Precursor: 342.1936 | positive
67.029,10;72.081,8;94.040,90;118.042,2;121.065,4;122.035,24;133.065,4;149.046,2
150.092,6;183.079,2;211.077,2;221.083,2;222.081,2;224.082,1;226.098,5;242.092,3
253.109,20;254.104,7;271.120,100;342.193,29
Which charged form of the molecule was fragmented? [M+H]+. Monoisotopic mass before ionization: 341.1852. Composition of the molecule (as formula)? C18H23N5O2. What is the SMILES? COc1cccc(C(CNC(=O)c2nccnc2N)N2CCCC2)c1. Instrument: Bruker timsTOF Pro 2. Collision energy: stepped 20/40/60 eV. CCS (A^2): 182.5.
